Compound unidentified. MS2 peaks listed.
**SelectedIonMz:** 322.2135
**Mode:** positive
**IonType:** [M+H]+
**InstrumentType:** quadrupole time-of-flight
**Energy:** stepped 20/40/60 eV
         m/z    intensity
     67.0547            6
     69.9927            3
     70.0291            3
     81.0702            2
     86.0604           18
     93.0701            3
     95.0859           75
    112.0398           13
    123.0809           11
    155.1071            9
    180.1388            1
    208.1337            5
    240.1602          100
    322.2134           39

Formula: C17H27N3O3
Groups: ester; amide; methoxy; imidazole
Smiles: COC(=O)C1CCCCCC1NC(=O)CCCn1ccnc1C
